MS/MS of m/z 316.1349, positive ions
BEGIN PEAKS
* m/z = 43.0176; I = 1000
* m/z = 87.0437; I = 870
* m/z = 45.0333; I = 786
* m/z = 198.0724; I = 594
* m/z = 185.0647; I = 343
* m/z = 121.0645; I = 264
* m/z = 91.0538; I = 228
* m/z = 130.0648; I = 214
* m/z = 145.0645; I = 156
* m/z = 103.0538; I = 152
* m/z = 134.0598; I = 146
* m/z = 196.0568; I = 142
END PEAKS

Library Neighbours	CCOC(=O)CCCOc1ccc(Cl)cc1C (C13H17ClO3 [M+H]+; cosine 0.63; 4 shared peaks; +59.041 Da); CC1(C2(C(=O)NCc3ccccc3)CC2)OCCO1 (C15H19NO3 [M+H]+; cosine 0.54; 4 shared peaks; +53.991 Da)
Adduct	[M+H]+
Neutral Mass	315.1282
Formula	C15H19F2NO4
Fragments	198.0724 C10H10F2NO+; 185.0647 C9H9F2NO+; 130.0648 C9H8N+; 121.0645 C8H9O+; 91.0538 C7H7+; 87.0437 C4H7O2+; 45.0333 C2H5O+; 43.0176 C2H3O+
Diagnostic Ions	91.0538 = benzyl/tropylium
Groups	carboxylic acid, tertiary amine, benzene ring, morpholine
Smiles	c1cc(OC(F)F)ccc1C1CN(CCCC(=O)O)CCO1
Instrument	Orbitrap ID-X
Collision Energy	NCE 60%
